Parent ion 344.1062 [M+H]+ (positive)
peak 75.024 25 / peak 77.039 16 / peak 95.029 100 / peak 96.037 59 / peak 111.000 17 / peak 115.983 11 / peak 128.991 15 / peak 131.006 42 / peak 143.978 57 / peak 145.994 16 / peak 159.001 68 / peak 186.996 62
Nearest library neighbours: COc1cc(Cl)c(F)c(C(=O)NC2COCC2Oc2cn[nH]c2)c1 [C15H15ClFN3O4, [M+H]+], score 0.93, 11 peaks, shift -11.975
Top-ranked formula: C16H19ClFNO4
Structural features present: amide, alcohol, methoxy, benzene ring, aryl fluoride, aryl chloride
Tentative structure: COc1cc(Cl)c(F)c(C(=O)NC2CC(O)C23CCOCC3)c1
MS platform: Bruker timsTOF Pro 2
Energy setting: 60 eV
Collision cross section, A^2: 176.3
